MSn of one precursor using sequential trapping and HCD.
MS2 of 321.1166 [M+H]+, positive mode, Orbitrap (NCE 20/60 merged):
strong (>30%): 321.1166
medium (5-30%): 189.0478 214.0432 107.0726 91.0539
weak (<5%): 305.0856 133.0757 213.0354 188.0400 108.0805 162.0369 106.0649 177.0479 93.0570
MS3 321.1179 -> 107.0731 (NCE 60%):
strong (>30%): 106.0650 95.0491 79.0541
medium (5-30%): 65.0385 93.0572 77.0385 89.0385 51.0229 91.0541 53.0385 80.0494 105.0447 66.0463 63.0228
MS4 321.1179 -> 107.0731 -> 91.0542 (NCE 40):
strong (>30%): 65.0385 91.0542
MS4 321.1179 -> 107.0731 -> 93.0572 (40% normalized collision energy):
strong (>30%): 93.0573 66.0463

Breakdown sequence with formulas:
C18H17N4S+ -(C11H8N3S)-> C7H9N+ -(H2N)-> C7H7+
C18H17N4S+ -(C11H8N3S)-> C7H9N+ -(CH2)-> C6H7N+
1. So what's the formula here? C18H16N4S
2. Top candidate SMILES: c12nc(C)cc(C)c1sc1c(Nc3cccc(C)c3)ncnc12
